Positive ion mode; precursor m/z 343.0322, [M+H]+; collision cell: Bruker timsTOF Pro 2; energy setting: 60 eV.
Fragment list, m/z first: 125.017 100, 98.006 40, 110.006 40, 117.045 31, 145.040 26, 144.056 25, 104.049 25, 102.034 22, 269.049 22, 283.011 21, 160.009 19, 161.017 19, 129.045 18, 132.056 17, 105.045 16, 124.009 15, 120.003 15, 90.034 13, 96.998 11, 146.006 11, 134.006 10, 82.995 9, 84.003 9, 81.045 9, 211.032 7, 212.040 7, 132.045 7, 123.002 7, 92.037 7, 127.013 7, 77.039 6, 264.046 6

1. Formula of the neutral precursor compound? C15H10N4O2S2
2. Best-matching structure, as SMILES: O=C(O)CSc1nc2ccccc2c2nc(-c3cccs3)nn12
